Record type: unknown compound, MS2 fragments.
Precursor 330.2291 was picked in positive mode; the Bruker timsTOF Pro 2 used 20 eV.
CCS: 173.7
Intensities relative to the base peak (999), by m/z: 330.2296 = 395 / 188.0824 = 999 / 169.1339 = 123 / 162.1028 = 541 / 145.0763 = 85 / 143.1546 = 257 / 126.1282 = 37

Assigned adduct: [M+H]+. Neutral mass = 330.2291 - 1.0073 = 329.2218 Da.
Note: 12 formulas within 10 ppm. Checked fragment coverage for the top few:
C10H29ClFN9 -0.1 ppm, 61%
C18H27N5O +0.8 ppm, 100%
C15H28FN5O2 -2.7 ppm, 20%
C16H32N3O2P -4.2 ppm, 20%
With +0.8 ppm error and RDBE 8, C18H27N5O fits the fragments better than the alternatives.
Sub-formulas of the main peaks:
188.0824 C10H10N3O+, loss of C8H18N2
169.1339 C9H17N2O+, loss of C9H11N3
162.1028 C9H12N3+, loss of C9H16N2O
145.0763 C9H9N2+, loss of C9H19N3O
143.1546 C8H19N2+, loss of C10H9N3O
Which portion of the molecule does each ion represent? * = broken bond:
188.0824 *C(=O)NCc1nc2ccccc2n1C
169.1339 *C(=O)NCCC1CCN(C)CC1
162.1028 *NCc1nc2ccccc2n1C
145.0763 *Cc1nc2ccccc2n1C
The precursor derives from 3-[(1-methyl-1H-1,3-benzodiazol-2-yl)methyl]-1-[2-(1-methylpiperidin-4-yl)ethyl]urea (C18H27N5O), SMILES CN1CCC(CCNC(=O)NCc2nc3ccccc3n2C)CC1.
